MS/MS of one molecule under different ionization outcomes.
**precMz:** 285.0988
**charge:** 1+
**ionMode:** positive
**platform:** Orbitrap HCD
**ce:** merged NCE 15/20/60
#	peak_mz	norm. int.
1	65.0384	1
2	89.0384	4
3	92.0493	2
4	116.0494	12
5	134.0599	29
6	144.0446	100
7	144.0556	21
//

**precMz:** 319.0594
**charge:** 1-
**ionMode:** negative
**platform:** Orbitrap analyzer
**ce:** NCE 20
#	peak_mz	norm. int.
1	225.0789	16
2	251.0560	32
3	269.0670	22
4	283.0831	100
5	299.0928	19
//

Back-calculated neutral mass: 284.0915 from 285.0988 as [M+H]+, 284.0900 from 319.0594 as [M+Cl]-.
1. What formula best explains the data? C14H12N4O3
2. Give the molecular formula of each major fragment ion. from the [M+Cl]- precursor, 283.0831 C14H11N4O3-, 269.0670 C13H9N4O3-, 251.0560 C13H7N4O2-
3. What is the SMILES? COC(=O)c1[nH]ncc1NC(=O)c1ccc2cc[nH]c2c1
